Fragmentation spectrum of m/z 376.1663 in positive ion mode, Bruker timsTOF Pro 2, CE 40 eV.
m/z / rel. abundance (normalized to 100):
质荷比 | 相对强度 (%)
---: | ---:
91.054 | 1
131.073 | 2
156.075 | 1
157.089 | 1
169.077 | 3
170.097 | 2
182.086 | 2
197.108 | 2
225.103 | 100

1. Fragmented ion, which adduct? [M+H]+
2. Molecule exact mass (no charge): 375.1583
3. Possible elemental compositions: C14H23ClFN7O2 (+1.2 ppm), C22H21N3O3 (+2.0 ppm), C12H19F2N9O3 (+3.0 ppm), C20H20F3N3O (+8.5 ppm); 85 CHNOPSFCl formulas within 10 ppm
4. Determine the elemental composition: C22H21N3O3
5. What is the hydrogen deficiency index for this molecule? 14
6. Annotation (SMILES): CC(=O)Nc1ccc(OC(=O)c2nn(-c3ccc(C)cc3)c3c2CCC3)cc1
